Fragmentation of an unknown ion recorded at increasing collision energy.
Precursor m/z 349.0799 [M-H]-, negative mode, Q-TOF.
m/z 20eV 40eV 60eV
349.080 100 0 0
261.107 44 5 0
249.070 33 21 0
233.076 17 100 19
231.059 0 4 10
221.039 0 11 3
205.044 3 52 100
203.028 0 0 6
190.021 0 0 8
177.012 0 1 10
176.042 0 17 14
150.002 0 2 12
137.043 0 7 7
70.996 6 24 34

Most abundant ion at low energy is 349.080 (C15H17N4O2S2-); at high energy it is 205.044 (C10H9N2OS-).
Which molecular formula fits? C15H18N4O2S2. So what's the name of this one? N-[3-(ethylcarbamoyl)-4,5,6,7-tetrahydro-1-benzothiophen-2-yl]-4-methyl-1,2,3-thiadiazole-5-carboxamide. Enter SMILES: CCNC(=O)c1c(NC(=O)c2snnc2C)sc2c1CCCC2.
